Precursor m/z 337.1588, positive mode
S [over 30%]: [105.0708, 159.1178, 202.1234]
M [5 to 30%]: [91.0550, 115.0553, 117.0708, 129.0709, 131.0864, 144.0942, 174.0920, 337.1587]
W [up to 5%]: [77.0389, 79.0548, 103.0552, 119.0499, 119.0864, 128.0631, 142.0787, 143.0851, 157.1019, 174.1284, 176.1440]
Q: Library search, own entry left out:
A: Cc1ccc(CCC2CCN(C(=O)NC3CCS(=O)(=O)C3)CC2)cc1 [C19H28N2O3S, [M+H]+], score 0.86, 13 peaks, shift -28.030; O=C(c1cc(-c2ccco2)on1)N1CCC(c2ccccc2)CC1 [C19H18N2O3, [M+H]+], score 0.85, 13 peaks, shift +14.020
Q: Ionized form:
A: [M+H]+
Q: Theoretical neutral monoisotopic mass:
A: 336.1508
Q: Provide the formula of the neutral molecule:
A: C17H24N2O3S
Q: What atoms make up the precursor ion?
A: C17H25N2O3S+
Q: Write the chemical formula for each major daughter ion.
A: 202.1234 C13H16NO+; 174.0920 C11H12NO+; 159.1178 C12H15+; 144.0942 C11H12+; 131.0864 C10H11+; 129.0709 C10H9+; 117.0708 C9H9+; 105.0708 C8H9+
Q: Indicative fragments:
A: 91.0550 = benzyl/tropylium
Q: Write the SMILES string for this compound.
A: Cc1ccccc1C1CCN(C(=O)NC2CCS(=O)(=O)C2)CC1
Q: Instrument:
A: Bruker timsTOF Pro 2
Q: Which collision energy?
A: stepped 20/40/60 eV
Q: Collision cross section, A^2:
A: 186.7
